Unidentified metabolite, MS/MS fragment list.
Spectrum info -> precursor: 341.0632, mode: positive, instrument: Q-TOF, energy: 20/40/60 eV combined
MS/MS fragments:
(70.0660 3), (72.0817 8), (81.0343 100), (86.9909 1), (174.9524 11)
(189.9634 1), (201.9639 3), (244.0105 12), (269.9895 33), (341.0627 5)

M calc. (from [M+H]+): 341.0632 - 1.0073 = 340.0559 Da
120 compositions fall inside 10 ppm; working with C14H16N2O4S2 (+2.3 ppm; RDBE 8).
Observed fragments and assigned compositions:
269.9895 C10H8NO4S2+, loss of pyrrolidine (C4H9N)
244.0105 C9H10NO3S2+, loss of C5H7NO
174.9524 C5H3O3S2+, loss of C9H14N2O
81.0343 C5H5O+, loss of C9H12N2O3S2
72.0817 C4H10N+, loss of C10H7NO4S2
Substructure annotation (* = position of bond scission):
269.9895 *S(=O)(=O)c1ccsc1C(=O)NCc1ccoc1
244.0105 *C(=O)c1sccc1S(=O)(=O)N1CCCC1
174.9524 *C(=O)c1sccc1S(*)(=O)=O
81.0343 *Cc1ccoc1
Candidate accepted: O=C(NCc1ccoc1)c1sccc1S(=O)(=O)N1CCCC1, C14H16N2O4S2.
